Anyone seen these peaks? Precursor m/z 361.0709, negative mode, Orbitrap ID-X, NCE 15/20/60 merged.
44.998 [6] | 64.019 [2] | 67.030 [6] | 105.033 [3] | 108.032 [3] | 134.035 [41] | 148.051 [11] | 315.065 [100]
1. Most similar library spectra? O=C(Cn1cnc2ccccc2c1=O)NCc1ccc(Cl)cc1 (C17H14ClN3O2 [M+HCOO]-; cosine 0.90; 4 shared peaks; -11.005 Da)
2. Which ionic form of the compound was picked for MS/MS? [M+HCOO]-
3. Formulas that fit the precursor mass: C15H13ClN4O2 (0.0 ppm), C7H15Cl2FN8O (-0.9 ppm), C11H22FO3PS2 (-1.6 ppm), C13H14F6S (+2.1 ppm), C13H17O7P (+4.8 ppm); 37 CHNOPSFCl formulas within 5 ppm
4. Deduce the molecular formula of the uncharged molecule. C15H13ClN4O2
5. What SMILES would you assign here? c1cc(CNC(=O)Cn2ccn3nccc3c2=O)ccc1Cl
